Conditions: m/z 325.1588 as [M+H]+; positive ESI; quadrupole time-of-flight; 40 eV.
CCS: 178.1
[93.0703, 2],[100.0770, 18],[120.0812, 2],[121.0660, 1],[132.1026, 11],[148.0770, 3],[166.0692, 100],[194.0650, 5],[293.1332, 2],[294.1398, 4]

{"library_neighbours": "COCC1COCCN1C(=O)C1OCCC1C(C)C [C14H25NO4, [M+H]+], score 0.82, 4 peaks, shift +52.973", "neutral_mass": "324.1508", "candidate_formulas": "C13H25FN2O4S (-1.2 ppm), C16H24N2O3S (+2.3 ppm), C14H29O4PS (-2.8 ppm), C14H23F3N2OS (+9.9 ppm); 39 CHNOPSFCl formulas within 10 ppm", "formula": "C16H24N2O3S", "precursor_ion": "C16H25N2O3S+", "smiles": "COCC1COCCN1C(=O)Cc1csc(C2CCCC2)n1"}
